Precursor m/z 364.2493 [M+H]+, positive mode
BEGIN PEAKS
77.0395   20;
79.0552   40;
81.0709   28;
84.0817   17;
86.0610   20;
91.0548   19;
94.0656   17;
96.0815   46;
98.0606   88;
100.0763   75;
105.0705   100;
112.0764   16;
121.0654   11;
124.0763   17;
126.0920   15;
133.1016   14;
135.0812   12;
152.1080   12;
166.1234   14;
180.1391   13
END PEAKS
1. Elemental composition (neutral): C21H33NO4
2. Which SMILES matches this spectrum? C1CCCC(C2COCCN2CC(O)COc2c(C)cccc2C)C1O
3. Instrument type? Bruker timsTOF Pro 2
4. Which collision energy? 60 eV
5. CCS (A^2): 188.8
